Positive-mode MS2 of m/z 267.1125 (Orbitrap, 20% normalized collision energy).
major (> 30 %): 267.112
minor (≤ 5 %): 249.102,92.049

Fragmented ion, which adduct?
[M+H]+
So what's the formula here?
C16H14N2O2
Note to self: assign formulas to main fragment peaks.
92.049 C6H6N+
Can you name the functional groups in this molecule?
amide, benzene ring, pyridine, furan
Elucidated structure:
N(Cc1cccnc1)C(=O)c1cc2cccc(C)c2o1
